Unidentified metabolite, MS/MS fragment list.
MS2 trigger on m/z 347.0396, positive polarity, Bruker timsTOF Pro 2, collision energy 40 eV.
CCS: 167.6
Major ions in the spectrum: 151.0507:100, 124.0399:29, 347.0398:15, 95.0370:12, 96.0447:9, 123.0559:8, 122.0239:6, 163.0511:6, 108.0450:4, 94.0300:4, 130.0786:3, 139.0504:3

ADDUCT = [M+H]+
NEUTRAL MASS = 346.0317
PRECURSOR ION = C16H16BrN2O2+
FRAGMENTS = 151.0507 C7H7N2O2+, 124.0399 C6H6NO2+, 95.0370 C5H5NO+
FORMULA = C16H15BrN2O2
RDBE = 10
GROUPS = amide, phenol, benzene ring, pyridine, aryl bromide
SMILES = O=C(c1cncc(O)c1)N1CC(Cc2ccc(Br)cc2)C1
